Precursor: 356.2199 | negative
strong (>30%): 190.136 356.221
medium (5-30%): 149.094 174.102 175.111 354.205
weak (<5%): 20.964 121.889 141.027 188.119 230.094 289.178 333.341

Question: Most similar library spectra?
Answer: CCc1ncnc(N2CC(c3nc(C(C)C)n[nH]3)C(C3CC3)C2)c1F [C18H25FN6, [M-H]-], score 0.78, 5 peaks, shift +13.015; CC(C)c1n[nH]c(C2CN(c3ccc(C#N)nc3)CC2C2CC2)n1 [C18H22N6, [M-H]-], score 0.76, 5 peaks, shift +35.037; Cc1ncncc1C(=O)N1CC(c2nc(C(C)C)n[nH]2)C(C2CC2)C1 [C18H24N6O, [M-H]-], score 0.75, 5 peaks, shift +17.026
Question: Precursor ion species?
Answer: [M-H]-
Question: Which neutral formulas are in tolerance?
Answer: C18H27N7O (-1.5 ppm), C13H27F4N7 (+2.2 ppm), C20H36ClNS (+4.1 ppm), C18H32FN3OS (+6.1 ppm), C17H32ClN5O (-6.6 ppm); 28 CHNOPSFCl formulas within 10 ppm
Question: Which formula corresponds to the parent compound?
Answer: C18H27N7O
Question: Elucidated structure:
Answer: O=C(c1nn(CC)nc1C)N1CC(c2nc(C(C)C)n[nH]2)C(C2CC2)C1
Question: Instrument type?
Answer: Bruker timsTOF Pro 2
Question: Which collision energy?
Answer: 40 eV
Question: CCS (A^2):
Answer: 206.5
